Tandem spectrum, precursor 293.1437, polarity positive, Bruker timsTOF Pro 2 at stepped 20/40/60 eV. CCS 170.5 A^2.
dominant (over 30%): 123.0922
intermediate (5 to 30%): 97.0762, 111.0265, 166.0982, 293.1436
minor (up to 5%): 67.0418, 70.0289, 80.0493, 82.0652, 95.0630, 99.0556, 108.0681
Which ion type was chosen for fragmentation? [M+H]+. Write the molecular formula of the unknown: C14H20N4OS. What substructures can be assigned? urea; thiophene; pyrazole. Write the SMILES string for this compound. c1(C)nn(C)cc1C(C)NC(=O)NCc1sccc1C. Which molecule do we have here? 1-[1-(1,3-dimethyl-1H-pyrazol-4-yl)ethyl]-3-[(3-methylthiophen-2-yl)methyl]urea.
